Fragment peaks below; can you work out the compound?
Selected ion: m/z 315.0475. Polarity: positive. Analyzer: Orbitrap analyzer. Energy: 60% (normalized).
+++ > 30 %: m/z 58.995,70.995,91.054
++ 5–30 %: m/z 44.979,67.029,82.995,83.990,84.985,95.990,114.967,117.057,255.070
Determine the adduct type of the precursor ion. [M+H]+
What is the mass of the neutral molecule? 314.0408
The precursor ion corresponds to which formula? C13H11N6S2+
From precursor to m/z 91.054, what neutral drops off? C6H4N6S2
Based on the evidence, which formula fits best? C13H10N6S2
Number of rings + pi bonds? 12
Enter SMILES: Cc1nnsc1-c1nn2c(Cc3ccccc3)nnc2s1
